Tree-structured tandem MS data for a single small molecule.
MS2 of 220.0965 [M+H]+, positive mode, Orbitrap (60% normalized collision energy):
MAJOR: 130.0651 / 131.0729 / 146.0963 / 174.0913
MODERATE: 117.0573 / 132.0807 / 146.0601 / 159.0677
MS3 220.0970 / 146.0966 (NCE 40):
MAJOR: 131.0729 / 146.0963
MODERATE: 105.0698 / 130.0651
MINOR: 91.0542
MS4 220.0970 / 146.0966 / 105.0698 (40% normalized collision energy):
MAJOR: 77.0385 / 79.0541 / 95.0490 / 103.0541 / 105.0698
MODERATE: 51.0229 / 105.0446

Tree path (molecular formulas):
C12H14NO3+, minus C2H2O3 gives C10H12N+, minus C2H3N gives C8H9+
Determine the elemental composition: C12H13NO3
What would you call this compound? 1,4-dimethyl-2-oxo-1,2,3,4-tetrahydroquinoline-4-carboxylic acid
Structural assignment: N1(C)C(=O)CC(C)(C(=O)O)c2ccccc21
